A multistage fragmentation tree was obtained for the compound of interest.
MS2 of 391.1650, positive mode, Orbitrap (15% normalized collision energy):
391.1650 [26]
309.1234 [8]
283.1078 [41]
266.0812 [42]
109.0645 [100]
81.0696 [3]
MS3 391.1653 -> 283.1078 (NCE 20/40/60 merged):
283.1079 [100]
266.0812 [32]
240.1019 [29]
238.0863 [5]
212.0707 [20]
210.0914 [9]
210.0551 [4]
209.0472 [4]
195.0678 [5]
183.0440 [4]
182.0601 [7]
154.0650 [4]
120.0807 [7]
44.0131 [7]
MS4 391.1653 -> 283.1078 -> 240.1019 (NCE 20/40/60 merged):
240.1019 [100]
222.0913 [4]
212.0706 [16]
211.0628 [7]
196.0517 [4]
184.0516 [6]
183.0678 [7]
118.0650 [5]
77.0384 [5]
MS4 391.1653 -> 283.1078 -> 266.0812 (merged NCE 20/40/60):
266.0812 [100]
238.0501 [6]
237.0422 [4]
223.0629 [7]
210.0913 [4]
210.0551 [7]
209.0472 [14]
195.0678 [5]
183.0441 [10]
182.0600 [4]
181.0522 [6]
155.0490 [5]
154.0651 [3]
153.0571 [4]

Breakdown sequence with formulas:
C23H23N2O4+ -(C7H8O)-> C16H15N2O3+ -(CHNO)-> C15H14NO2+
C23H23N2O4+ -(C7H8O)-> C16H15N2O3+ -(H3N)-> C16H12NO3+
- How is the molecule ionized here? [M+H]+
- Composition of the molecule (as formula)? C23H22N2O4
- Give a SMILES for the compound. CCN1C(=O)c2ccccc2Oc2ccc(C(=O)NC(C)Cc3ccco3)cc21
- Best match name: 10-ETHYL-N-[1-(2-FURYL)-2-PROPANYL]-11-OXO-10,11-DIHYDRODIBENZO[B,F][1,4]OXAZEPINE-8-CARBOXAMIDE
